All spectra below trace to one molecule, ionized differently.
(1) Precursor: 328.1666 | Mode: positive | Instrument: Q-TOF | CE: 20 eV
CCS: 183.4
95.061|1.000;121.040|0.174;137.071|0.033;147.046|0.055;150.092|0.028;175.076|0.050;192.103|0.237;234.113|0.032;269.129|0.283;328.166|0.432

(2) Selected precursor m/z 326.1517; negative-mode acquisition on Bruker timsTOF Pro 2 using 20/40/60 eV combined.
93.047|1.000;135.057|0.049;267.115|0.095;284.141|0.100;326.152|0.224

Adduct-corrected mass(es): 327.1593 from 328.1666 as [M+H]+, 327.1590 from 326.1517 as [M-H]-.
1. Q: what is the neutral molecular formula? C18H21N3O3
2. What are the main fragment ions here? from the [M+H]+ precursor, 269.129 C16H17N2O2+, 192.103 C11H14NO2+, 147.046 C9H7O2+, 121.040 C6H5N2O+, 95.061 C5H7N2+
3. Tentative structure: CCOc1ccccc1C(CC(=O)Nc1ccncc1)NC(C)=O
